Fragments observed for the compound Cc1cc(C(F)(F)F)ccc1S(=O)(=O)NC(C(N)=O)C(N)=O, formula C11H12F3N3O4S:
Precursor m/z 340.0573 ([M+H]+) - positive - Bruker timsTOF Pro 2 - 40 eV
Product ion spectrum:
159.0423 | 100 [C8H6F3+]
109.0451 | 11
159.0086 | 10
187.0486 | 9
223.0047 | 4 [C8H6F3O2S+]
207.0095 | 3
Collision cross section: 169.6
